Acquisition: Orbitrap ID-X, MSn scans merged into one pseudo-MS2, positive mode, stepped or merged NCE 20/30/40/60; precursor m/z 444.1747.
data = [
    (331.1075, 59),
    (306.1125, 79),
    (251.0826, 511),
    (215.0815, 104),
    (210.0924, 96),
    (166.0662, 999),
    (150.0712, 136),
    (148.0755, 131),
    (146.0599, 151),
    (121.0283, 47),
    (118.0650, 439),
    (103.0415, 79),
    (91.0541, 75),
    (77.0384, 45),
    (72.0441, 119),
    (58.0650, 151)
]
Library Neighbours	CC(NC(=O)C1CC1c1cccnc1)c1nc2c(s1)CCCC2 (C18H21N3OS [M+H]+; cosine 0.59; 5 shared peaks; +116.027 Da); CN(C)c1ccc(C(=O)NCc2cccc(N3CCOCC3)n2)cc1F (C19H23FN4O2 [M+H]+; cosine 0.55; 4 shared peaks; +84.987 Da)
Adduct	[M+H]+
Neutral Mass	443.1657
Candidate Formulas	C19H25N9S2 (0.0 ppm), C11H26F5N9S2 (+0.3 ppm), C19H35Cl2NO4S (+2.3 ppm), C18H29F4N3OS2 (-3.1 ppm), C23H23F2N3O4 (+4.0 ppm); 92 CHNOPSFCl formulas within 5 ppm
Formula	C23H23F2N3O4
Smiles	c1cccc(OCC(=O)N(C)C)c1C(F)(F)c1nc(C2(c3cccc(OC)c3)CC2)no1
